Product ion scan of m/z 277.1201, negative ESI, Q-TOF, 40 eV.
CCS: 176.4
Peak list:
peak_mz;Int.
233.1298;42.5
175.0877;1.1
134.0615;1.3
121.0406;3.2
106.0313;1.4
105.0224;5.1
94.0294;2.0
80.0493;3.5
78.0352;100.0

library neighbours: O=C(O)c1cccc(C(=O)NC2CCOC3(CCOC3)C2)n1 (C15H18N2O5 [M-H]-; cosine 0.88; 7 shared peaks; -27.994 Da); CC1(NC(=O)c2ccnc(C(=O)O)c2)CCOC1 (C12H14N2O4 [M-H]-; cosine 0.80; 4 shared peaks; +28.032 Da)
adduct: [M-H]-
neutral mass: 278.1267
formula: C14H18N2O4
fragments: 233.1298 C13H17N2O2-; 121.0406 C6H5N2O-; 105.0224 C6H3NO-; 80.0493 C5H6N-; 78.0352 C5H4N-
neutral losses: CO2 (carbon dioxide) to 233.1298
smiles: c1(C(=O)NC2CCOC(C)(C)C2)cccc(C(=O)O)n1
